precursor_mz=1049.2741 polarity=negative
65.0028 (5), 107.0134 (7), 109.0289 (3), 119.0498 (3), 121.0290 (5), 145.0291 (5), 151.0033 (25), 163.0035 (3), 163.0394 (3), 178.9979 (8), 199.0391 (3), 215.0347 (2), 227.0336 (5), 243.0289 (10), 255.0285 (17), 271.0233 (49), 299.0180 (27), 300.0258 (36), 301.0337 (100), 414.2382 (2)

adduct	[M-H]-
formula	C47H54O27
fragments	301.0337 C15H9O7-, 300.0258 C15H8O7-, 299.0180 C15H7O7-, 271.0233 C14H7O6-, 255.0285 C14H7O5-, 151.0033 C7H3O4-, 145.0291 C9H5O2-, 107.0134 C6H3O2-
class	Flavonoid glycosides
np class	Shikimates and Phenylpropanoids / Flavonoids
groups	ester, phenol, alcohol, glycoside, benzene ring
smiles	CC1OC(OCC2OC(Oc3c(-c4ccc(O)c(O)c4)oc4cc(O)cc(O)c4c3=O)C(OC(=O)C=Cc3ccc(O)cc3)C(OC3OCC(O)C(O)C3O)C2O)C(O)C(OC2OC(CO)C(O)C(O)C2O)C1O
name	Camelliquercetiside A
instrument	Orbitrap ID-X
collision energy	merged NCE 20/30/60
